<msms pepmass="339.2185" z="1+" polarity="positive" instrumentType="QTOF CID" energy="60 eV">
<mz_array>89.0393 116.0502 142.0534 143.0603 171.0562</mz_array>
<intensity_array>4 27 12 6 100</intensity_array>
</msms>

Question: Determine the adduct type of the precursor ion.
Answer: [M+H]+
Question: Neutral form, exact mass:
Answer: 338.2107
Question: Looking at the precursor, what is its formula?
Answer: C20H27N4O+
Question: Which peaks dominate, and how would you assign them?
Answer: 171.0562 C10H7N2O+; 143.0603 C9H7N2+; 142.0534 C9H6N2+
Question: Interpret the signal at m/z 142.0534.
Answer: C9H6N2+
Question: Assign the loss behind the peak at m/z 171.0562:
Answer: C10H20N2
Question: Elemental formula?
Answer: C20H26N4O
Question: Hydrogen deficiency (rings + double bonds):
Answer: 10
Question: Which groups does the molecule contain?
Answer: amide, tertiary amine, benzene ring, piperidine, pyrazole
Question: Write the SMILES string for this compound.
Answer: O=C(c1ccn(-c2ccccc2)n1)N1CCC(N2CCCCC2)CC1
